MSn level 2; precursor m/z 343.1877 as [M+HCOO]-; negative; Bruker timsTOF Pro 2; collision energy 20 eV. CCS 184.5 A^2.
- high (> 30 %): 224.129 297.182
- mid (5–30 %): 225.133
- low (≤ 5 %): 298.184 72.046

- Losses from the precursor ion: CH2O2 (formic acid from the adduct) to 297.182
- Molecular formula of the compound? C15H26N2O4
- Translate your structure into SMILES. CCOC1CC(C(=O)N2CCCC(O)(CC(=O)NC)C2)C1
